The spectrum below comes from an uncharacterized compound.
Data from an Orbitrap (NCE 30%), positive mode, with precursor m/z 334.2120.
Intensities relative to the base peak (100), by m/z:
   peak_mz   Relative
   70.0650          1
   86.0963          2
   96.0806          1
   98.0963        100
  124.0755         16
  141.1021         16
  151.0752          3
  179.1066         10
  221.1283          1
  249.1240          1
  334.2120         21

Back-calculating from [M+H]+, 334.2120 - 1.0073 yields a neutral mass of 333.2047 Da.
Formula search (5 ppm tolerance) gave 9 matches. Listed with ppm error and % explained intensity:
C13H28ClN7O +1.0 ppm, 100%
C18H27N3O3 -1.6 ppm, 100%
C11H24FN9O2 +3.1 ppm, 100%
Rather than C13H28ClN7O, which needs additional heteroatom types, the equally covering C18H27N3O3 is selected (-1.6 ppm, RDBE 7).
Fragment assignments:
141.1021 C7H13N2O+, loss of C11H15NO2
124.0755 C7H10NO+, loss of C11H18N2O2
98.0963 C6H12N+, loss of C12H16N2O3
Proposed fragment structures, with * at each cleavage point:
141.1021 *NC(=O)CN1CCCCC1
124.0755 *C(=O)CN1CCCCC1
98.0963 *CN1CCCCC1
Pretty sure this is C(=O)(CN1CCCCC1)NN=Cc1ccc(OCC)c(OCC)c1 - formula checks out as C18H27N3O3.
